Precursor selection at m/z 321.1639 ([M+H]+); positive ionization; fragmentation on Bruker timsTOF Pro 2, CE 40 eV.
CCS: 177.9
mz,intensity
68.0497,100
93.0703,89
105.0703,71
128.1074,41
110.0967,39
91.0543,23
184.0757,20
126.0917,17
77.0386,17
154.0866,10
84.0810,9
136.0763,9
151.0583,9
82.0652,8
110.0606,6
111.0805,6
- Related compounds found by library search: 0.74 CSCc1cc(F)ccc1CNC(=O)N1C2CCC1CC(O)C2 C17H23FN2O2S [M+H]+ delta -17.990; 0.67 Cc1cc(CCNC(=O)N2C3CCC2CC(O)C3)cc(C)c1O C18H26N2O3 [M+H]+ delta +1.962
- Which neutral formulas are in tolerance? C17H24N2O2S (+2.4 ppm), C19H25ClO2 (+7.2 ppm), C18H25O3P (+7.8 ppm); 35 CHNOPSFCl formulas within 10 ppm
- Formula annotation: C17H24N2O2S
- For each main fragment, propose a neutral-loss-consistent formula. 128.1074 C7H14NO+; 110.0967 C7H12N+; 105.0703 C8H9+; 93.0703 C7H9+; 68.0497 C4H6N+
- Equivalents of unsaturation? 7
- Output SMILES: CSCc1cccc(CNC(=O)N2C3CCC2CC(O)C3)c1
- Best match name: 3-hydroxy-N-({3-[(methylsulfanyl)methyl]phenyl}methyl)-8-azabicyclo[3.2.1]octane-8-carboxamide
